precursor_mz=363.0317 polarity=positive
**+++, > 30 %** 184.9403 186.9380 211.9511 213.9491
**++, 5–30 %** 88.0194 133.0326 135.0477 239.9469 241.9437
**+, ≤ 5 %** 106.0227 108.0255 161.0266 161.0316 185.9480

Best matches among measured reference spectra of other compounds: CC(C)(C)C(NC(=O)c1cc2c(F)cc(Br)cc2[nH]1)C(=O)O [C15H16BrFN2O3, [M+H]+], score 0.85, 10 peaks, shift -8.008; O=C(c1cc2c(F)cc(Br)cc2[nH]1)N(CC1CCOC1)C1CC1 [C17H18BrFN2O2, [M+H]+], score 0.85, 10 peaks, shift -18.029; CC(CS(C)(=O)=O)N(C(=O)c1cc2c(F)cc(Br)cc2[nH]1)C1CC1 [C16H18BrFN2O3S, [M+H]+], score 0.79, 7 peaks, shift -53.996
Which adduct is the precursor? [M+H]+
What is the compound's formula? C14H14BrF3N2O
2D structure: CCCN(CC(F)F)C(=O)c1cc2c(F)cc(Br)cc2[nH]1
MS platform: Bruker timsTOF Pro 2
Energy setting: 60 eV
CCS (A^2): 171.6
